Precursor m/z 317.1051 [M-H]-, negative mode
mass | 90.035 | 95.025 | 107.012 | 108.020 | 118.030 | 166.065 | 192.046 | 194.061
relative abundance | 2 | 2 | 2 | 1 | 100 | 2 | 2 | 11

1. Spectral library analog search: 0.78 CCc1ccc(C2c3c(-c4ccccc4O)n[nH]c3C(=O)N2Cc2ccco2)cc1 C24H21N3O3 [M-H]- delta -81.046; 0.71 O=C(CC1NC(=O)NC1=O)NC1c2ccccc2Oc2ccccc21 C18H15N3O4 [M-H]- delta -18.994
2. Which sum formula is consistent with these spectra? C18H14N4O2
3. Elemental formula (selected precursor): C18H13N4O2-
4. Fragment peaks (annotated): 194.061 C13H8NO-, 118.030 C7H4NO-
5. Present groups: amide, nitrile, benzene ring, pyrazole
6. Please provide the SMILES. Cn1cc(NC(=O)c2cccc(Oc3ccc(C#N)cc3)c2)cn1
7. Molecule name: 3-(4-cyanophenoxy)-N-(1-methyl-1H-pyrazol-4-yl)benzamide
8. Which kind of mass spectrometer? Bruker timsTOF Pro 2
9. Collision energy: 40 eV
10. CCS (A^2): 185.4
